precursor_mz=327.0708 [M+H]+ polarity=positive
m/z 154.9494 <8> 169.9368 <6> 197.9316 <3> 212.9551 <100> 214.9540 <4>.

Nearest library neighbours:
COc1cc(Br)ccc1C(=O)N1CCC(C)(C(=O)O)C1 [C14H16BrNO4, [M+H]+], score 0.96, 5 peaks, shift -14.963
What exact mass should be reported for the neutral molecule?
326.0630
What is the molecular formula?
C14H19BrN2O2
Annotated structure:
CNC1CCN(C(=O)c2ccc(Br)cc2OC)CC1
Instrument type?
Bruker timsTOF Pro 2
CE:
40 eV
Collision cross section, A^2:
166.5
